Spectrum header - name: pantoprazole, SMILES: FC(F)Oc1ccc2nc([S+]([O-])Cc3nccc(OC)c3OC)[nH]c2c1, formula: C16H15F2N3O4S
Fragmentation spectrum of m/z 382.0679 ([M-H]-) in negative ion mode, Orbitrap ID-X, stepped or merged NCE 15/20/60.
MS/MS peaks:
102.022 3 C6H2N2-
115.030 3 C7H3N2-
147.020 3
161.015 39 C8H2FN2O-
161.989 7 C7H2N2OS-
162.023 7
178.018 4
178.992 4 C7H3N2O2S-
209.990 7
229.996 100
382.067 2 C16H14F2N3O4S-
